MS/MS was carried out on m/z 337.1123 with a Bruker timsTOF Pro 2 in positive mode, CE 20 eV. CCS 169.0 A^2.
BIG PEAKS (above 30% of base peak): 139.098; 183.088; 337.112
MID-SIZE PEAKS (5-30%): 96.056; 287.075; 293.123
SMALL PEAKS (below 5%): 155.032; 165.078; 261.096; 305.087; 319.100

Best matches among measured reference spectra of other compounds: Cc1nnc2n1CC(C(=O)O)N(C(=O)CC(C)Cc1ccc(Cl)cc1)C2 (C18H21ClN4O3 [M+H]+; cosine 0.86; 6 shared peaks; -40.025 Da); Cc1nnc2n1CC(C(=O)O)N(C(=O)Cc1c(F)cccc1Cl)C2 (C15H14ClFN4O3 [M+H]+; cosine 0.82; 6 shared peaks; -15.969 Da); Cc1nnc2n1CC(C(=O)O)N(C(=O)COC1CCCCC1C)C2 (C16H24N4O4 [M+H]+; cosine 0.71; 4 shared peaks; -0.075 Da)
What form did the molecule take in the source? [M+H]+
What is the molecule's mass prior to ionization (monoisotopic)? 336.1045
Formula: C12H15F3N4O4
Please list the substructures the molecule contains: carboxylic acid; amide; methoxy; trifluoromethyl
Best-matching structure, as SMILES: n1nc2n(c1C)CC(C(=O)O)N(C(=O)CC(OC)C(F)(F)F)C2
